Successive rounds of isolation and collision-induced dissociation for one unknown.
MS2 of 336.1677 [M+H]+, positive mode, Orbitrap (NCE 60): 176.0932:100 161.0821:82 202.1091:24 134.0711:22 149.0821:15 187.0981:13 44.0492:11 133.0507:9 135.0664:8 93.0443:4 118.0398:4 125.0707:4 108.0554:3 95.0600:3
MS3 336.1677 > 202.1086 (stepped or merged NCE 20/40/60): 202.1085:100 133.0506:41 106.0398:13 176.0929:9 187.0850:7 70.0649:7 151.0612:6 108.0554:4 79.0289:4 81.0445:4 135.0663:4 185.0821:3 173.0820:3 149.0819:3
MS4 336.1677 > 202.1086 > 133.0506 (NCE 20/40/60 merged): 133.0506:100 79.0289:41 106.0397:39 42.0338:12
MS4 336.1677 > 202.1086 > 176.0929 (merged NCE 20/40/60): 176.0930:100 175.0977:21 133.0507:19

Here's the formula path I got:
C16H18N9+ -(C6H6N4)-> C10H12N5+ -(C4H7N)-> C6H5N4+
C16H18N9+ -(C6H6N4)-> C10H12N5+ -(C2H2)-> C8H10N5+
FORMULA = C16H17N9
SMILES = Cn1cnc2c(N3CCN(c4ccn5nccc5n4)CC3)ncnc21
